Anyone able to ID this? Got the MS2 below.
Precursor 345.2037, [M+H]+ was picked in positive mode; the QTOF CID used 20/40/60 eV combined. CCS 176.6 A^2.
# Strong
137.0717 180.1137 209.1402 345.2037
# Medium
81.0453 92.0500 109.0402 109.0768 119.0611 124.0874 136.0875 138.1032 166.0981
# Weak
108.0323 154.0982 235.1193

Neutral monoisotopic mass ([M+H]+): 345.2037 - 1.0073 = 344.1964 Da
Of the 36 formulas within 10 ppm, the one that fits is C17H24N6O2 (+1.0 ppm, RDBE 9).
Annotated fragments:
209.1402 C10H17N4O+, loss of C7H8N2O
180.1137 C9H14N3O+, loss of C8H11N3O
166.0981 C8H12N3O+, loss of C9H13N3O
138.1032 C7H12N3+, loss of C10H13N3O2
137.0717 C7H9N2O+, loss of C10H16N4O
119.0611 C7H7N2+, loss of C10H18N4O2
109.0402 C5H5N2O+, loss of C12H20N4O
The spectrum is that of N,N-dimethyl-4-[4-(5-propyl-1H-pyrazole-4-carbonyl)morpholin-2-yl]pyrimidin-2-amine, C17H24N6O2, SMILES CCCc1[nH]ncc1C(=O)N1CCOC(c2ccnc(N(C)C)n2)C1.
